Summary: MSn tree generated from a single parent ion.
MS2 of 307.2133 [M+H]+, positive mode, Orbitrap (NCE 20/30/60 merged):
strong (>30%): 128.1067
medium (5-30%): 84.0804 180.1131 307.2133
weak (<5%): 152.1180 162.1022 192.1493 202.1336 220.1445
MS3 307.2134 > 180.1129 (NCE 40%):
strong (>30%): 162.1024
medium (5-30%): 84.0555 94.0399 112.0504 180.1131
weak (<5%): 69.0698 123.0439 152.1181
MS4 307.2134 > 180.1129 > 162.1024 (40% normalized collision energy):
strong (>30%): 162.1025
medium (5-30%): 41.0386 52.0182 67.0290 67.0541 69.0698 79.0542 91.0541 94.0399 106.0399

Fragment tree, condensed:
C16H27N4O2+ -(C7H13NO)-> C9H14N3O+ -(H2O)-> C9H12N3+
Q: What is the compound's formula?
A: C16H26N4O2
Q: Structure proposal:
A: CC(C)(C(=O)Nc1cc(C2CCCC2)[nH]n1)N1CCOCC1
